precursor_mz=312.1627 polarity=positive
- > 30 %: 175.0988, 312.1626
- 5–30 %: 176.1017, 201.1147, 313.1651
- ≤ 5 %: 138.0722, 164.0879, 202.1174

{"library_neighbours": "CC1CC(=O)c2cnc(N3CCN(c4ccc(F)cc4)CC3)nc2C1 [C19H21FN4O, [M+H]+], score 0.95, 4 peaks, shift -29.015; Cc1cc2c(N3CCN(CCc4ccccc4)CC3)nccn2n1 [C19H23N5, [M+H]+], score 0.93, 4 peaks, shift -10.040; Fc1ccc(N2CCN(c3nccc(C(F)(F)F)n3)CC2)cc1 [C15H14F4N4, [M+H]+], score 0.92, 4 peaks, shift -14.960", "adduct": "[M+H]+", "candidate_formulas": "C14H27F2NS2 (+0.4 ppm), C17H18FN5 (+2.6 ppm), C12H24F2N3O2P (-6.4 ppm), C14H24F3NOS (+7.6 ppm), C15H28Cl2FN (-9.2 ppm); 25 CHNOPSFCl formulas within 10 ppm", "formula": "C17H18FN5", "fragments": "201.1147 C11H13N4+, 175.0988 C9H11N4+", "smiles": "Cc1nnc(N2CCN(c3ccccc3F)CC2)c(C#N)c1C", "instrument": "Bruker timsTOF Pro 2", "collision_energy": "20 eV", "ccs": "174.6"}
